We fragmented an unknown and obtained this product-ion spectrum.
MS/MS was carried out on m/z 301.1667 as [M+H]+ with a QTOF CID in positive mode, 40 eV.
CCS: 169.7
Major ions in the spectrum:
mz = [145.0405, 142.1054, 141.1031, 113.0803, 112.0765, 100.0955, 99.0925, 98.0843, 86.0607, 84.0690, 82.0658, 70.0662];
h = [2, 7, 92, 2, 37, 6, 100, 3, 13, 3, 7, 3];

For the [M+H]+ case the neutral comes to 301.1667 - 1.0073 = 300.1594 Da.
Considering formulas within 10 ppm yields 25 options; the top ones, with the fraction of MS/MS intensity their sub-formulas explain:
C13H21FN4O3 -1.2 ppm, 95%
C16H20N4O2 +2.7 ppm, 95%
C14H25N2O3P -2.9 ppm, 95%
Fragment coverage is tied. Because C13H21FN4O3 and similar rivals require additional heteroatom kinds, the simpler C16H20N4O2 is chosen (+2.7 ppm; RDBE 9).
So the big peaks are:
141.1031 C7H13N2O+, loss of C9H8N2O
112.0765 C6H10NO+, loss of C10H11N3O
99.0925 C5H11N2+, loss of C11H10N2O2
86.0607 C4H8NO+, loss of C12H13N3O
82.0658 C5H8N+, loss of C11H13N3O2
70.0662 C4H8N+, loss of C12H13N3O2
Substructures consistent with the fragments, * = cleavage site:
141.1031 *CN1CCN(C(C)=O)CC1
112.0765 *CCN(CC*)C(C)=O
99.0925 *CN1CCN(*)CC1
The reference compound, N(C(=O)CCN1CCN(C(C)=O)CC1)c1ccccc1C#N, has the formula C16H20N4O2.
